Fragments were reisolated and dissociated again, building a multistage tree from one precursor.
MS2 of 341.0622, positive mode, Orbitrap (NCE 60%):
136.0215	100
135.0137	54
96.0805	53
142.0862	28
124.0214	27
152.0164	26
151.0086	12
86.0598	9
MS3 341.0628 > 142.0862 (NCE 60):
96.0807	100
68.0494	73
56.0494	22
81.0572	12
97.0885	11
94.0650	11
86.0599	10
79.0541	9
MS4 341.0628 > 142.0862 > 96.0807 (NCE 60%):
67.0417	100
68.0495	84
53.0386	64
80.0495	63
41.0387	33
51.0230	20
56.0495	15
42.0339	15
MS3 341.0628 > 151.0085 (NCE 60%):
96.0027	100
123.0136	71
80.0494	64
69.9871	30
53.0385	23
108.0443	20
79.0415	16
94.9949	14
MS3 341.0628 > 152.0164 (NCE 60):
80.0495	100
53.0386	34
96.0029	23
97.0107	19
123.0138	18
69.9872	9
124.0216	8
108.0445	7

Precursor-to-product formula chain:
C14H17N2O4S2+ -(C7H5NO2S2)-> C7H12NO2+ -(CH2O2)-> C6H10N+
C14H17N2O4S2+ -(C7H12NO3S)-> C7H5NOS+
C14H17N2O4S2+ -(C7H11NO3S)-> C7H6NOS+
1. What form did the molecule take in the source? [M+H]+
2. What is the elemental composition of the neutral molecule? C14H16N2O4S2
3. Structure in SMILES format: CCC1C(C(=O)O)CCN1S(=O)(=O)c1cnc2ccsc2c1
4. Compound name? 2-ethyl-1-{thieno[3,2-b]pyridine-6-sulfonyl}pyrrolidine-3-carboxylic acid
